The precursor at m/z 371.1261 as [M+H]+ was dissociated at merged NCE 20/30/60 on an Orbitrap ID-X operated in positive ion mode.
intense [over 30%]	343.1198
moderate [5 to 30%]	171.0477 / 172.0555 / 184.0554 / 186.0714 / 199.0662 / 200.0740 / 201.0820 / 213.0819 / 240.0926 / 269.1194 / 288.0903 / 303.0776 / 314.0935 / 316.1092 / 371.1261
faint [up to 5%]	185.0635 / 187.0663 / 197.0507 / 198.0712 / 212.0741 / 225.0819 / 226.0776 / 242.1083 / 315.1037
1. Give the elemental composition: C17H15FN6O3
2. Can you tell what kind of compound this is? Organoheterocyclic compounds > Pyridines and derivatives > Phenylpyridines
3. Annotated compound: Tedizolid
4. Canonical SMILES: Cn1nnc(-c2ccc(-c3ccc(N4CC(CO)OC4=O)cc3F)cn2)n1
